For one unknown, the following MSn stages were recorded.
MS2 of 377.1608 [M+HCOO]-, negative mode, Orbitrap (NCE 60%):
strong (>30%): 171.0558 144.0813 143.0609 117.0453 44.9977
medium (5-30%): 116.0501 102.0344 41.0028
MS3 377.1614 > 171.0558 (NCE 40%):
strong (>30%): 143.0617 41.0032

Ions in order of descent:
C21H21N4O3- -(C11H14N2O2)-> C10H7N2O-
Q: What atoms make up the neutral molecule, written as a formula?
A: C20H20N4O
Q: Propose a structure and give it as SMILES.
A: CC(c1cccc(C#N)c1)N(C)C(=O)CCc1[nH]nc2ccccc12
Q: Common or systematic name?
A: N-[1-(3-cyanophenyl)ethyl]-3-(1H-indazol-3-yl)-N-methylpropanamide
